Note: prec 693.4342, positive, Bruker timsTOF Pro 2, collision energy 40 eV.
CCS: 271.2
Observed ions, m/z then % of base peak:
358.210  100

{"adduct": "[2M+Na]+", "formula": "C18H29N3O3"}
